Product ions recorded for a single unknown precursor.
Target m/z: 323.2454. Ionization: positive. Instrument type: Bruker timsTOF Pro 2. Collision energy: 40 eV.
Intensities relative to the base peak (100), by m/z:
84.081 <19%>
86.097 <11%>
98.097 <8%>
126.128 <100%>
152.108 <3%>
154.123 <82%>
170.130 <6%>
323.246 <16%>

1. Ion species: [M+H]+
2. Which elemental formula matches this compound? C17H30N4O2
3. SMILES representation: CCCN1CCCC(C(=O)N2CCCC(N3CCNC3=O)C2)C1
